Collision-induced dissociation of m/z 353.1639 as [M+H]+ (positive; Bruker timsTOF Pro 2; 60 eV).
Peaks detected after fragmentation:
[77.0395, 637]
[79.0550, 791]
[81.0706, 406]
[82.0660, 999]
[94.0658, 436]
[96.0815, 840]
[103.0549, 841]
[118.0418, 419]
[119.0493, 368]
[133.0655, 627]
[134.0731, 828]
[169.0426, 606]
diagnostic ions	77.0395 = phenyl
formula	C18H25ClN2O3
smiles	C1CC1C1(C)CN(C(=O)NCCc2ccc(OC)cc2Cl)CCO1
name	N-[2-(2-chloro-4-methoxyphenyl)ethyl]-2-cyclopropyl-2-methylmorpholine-4-carboxamide
